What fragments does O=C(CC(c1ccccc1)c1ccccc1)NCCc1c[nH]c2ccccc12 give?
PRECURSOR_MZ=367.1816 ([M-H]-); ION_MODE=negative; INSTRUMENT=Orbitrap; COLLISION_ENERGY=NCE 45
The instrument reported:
# tall (over 30%)
41.9979,224.1064
# medium (5 to 30%)
92.0497,130.0652,131.0492,159.0915,207.0800
# short (up to 5%)
116.0496,146.0600,179.0852
